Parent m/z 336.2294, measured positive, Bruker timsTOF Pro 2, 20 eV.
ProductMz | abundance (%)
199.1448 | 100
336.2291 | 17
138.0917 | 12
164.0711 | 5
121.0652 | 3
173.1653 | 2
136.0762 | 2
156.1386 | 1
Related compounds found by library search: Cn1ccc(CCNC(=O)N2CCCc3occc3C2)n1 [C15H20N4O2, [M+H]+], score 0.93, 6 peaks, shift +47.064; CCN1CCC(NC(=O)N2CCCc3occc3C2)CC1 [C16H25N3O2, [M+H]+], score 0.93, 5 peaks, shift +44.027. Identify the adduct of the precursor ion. [M+H]+. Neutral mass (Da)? 335.2209. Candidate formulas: C15H30FN3O4 (+0.3 ppm), C18H29N3O3 (+3.7 ppm), C13H27F2N7O (-7.1 ppm), C15H31ClFN5 (-9.2 ppm); 16 CHNOPSFCl formulas within 10 ppm. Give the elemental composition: C18H29N3O3. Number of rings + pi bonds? 6. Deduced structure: CC(C)CN1CCOC(CNC(=O)N2CCCC2c2ccco2)C1.
